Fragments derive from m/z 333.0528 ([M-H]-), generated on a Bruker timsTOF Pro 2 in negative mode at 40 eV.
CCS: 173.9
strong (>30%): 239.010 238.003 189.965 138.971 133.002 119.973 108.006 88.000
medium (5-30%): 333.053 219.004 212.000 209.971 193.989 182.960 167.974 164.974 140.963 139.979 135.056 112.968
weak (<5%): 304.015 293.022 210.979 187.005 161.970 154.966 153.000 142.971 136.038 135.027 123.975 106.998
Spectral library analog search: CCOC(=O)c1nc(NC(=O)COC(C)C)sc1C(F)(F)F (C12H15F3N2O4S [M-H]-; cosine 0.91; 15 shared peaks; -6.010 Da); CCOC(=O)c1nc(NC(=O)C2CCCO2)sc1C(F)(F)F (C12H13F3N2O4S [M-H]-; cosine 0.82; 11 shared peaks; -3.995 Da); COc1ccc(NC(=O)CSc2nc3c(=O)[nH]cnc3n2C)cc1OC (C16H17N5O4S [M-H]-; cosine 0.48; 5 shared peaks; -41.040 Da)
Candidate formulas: C13H13F3N2O3S (+0.5 ppm), C9H15ClF3N4O2P (+8.2 ppm), C8H11ClF4N6O2 (+9.8 ppm); 107 CHNOPSFCl formulas within 10 ppm
Suggest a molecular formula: C13H13F3N2O3S
Assigned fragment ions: 239.010 C10H5F2N2OS-; 238.003 C7H5F3N2O2S-; 219.004 C7H5F2N2O2S-; 212.000 C6H5F3NO2S-; 209.971 C5HF3N2O2S-; 189.965 C5F2N2O2S-; 167.974 C4HF3NOS-; 164.974 C4F3N2S-
What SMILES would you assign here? C#CCCCC(=O)Nc1nc(C(=O)OCC)c(C(F)(F)F)s1
Chemical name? ethyl 2-(hex-5-ynamido)-5-(trifluoromethyl)-1,3-thiazole-4-carboxylate
